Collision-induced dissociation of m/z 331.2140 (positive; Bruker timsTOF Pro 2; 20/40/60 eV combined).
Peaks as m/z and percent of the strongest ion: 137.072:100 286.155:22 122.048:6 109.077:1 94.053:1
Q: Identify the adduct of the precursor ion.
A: [M+H]+
Q: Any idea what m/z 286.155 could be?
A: C16H20N3O2+
Q: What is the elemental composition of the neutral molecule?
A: C18H26N4O2
Q: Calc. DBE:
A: 8
Q: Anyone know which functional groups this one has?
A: amide, methoxy, tertiary amine, benzene ring, pyrazole
Q: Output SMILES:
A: CCc1c(C(=O)NCC(c2ccc(OC)cc2)N(C)C)cnn1C
Q: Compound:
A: N-[2-(dimethylamino)-2-(4-methoxyphenyl)ethyl]-5-ethyl-1-methyl-1H-pyrazole-4-carboxamide
